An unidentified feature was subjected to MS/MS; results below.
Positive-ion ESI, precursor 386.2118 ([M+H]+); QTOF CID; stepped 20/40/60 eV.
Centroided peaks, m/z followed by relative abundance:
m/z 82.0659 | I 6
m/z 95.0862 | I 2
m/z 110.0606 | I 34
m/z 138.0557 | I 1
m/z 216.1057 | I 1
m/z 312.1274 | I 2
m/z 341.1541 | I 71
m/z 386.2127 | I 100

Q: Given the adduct [M+H]+, what is the neutral mass? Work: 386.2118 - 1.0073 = 385.2045 Da.
Elemental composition C18H31N3O4S (+2.6 ppm, RDBE 5), picked from 58 formulas within 10 ppm.
Diagnostic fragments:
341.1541 C16H25N2O4S+, loss of dimethylamine or ethylamine (C2H7N)
110.0606 C6H8NO+, loss of C12H24N2O3S
82.0659 C5H8N+, loss of C13H24N2O4S
Q: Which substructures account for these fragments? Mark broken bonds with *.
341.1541 *CCN1CC(C(=O)N2CCS(=O)(=O)C3(CCCCC3)C2)CC1=O
110.0606 *CCN1CC(*)CC1=O
ID: CN(C)CCN1CC(C(=O)N2CCS(=O)(=O)C3(CCCCC3)C2)CC1=O  FORMULA: C18H31N3O4S
